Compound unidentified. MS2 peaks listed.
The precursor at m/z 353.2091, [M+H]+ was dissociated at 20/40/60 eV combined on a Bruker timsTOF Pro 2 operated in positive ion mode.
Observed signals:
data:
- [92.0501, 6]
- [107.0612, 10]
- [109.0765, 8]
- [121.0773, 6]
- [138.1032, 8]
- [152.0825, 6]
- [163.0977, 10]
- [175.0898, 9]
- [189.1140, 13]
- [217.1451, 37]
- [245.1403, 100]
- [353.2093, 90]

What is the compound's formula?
C19H24N6O
Identity:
1-[6-(cyclopropylamino)pyrimidin-4-yl]-N-(5-methylpyridin-2-yl)piperidine-3-carboxamide
Annotation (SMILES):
c1(N2CCCC(C(=O)Nc3ccc(C)cn3)C2)cc(NC2CC2)ncn1
